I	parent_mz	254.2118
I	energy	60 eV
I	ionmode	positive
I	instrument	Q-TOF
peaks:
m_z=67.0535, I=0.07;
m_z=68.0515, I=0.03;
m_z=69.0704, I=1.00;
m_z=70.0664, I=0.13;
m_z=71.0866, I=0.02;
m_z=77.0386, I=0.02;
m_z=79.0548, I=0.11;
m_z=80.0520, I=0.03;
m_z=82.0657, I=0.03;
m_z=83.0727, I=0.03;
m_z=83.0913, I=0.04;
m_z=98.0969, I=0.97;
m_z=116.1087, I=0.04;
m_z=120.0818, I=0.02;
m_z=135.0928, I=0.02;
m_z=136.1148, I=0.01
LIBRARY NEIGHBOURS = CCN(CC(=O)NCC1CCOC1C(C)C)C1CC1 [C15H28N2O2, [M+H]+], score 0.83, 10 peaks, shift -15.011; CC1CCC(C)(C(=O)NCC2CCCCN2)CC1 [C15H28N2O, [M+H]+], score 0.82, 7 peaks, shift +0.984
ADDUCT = [M+H]+
FORMULA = C15H27NO2
SMILES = CCC1CCC(C(=O)N2CCC(C)C(O)C2)CC1
